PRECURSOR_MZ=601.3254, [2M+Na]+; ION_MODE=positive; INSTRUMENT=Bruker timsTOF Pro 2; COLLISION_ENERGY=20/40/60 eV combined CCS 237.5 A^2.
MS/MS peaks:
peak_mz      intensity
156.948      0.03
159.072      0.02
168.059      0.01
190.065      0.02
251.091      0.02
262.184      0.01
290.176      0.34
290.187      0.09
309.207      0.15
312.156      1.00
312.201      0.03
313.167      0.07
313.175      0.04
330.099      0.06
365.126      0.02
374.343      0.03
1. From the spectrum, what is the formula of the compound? C17H23NO3
2. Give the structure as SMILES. CC(c1ccccc1)N(C)C(=O)C1CCC(C(=O)O)CC1
3. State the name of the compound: (1r,4r)-4-[methyl(1-phenylethyl)carbamoyl]cyclohexane-1-carboxylic acid
